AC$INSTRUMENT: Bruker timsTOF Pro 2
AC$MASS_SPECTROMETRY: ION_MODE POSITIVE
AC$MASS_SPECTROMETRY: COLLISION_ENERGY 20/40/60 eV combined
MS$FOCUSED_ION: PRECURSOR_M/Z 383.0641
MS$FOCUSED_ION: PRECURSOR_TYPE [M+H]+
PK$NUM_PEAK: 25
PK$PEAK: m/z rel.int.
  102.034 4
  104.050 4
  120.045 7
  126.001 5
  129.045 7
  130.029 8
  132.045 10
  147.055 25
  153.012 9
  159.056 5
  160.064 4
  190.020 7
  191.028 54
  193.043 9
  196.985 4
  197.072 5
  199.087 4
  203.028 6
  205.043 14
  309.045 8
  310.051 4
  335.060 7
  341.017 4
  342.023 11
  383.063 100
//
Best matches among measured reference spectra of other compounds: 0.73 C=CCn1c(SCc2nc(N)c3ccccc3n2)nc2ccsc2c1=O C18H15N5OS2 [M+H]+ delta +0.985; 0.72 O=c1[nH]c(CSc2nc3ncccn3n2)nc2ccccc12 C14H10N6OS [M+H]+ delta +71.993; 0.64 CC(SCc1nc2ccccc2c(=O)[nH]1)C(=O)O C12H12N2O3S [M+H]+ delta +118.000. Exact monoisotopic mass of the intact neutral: 382.0558. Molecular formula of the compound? C18H14N4O2S2. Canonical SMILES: C=CCn1c(SCc2nc3ccccc3c(=O)[nH]2)nc2ccsc2c1=O.
